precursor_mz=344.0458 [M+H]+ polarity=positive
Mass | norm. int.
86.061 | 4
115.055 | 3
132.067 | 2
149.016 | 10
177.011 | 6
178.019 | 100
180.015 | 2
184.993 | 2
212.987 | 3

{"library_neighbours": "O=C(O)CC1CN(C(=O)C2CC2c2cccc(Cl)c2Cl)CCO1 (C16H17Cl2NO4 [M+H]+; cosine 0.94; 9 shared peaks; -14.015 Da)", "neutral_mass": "343.0378", "formula": "C15H15Cl2NO4", "fragments": "177.011 C10H6ClO+, 149.016 C9H6Cl+, 86.061 C4H8NO+", "groups": "carboxylic acid; amide; benzene ring; morpholine; aryl chloride", "smiles": "O=C(O)C1CN(C(=O)C2CC2c2ccc(Cl)cc2Cl)CCO1", "instrument": "Bruker timsTOF Pro 2", "collision_energy": "40 eV", "ccs": "174.0"}
